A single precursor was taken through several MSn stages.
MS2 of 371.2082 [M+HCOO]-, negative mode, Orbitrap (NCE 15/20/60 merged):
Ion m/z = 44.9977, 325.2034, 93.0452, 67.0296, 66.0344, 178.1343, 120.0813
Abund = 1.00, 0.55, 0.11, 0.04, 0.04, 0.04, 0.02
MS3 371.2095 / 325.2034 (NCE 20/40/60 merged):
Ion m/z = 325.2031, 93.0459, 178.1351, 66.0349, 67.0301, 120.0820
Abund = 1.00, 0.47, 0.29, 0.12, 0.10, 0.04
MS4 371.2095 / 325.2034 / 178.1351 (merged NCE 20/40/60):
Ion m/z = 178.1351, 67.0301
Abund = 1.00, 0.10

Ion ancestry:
C20H27N4O3-, minus CH2O2 gives C19H25N4O-, minus C9H9NO gives C10H16N3-
Q: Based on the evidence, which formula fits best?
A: C19H26N4O
Q: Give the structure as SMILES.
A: N(C(=O)c1cnn(CCN2CCCCC2)c1)c1c(C)cccc1C
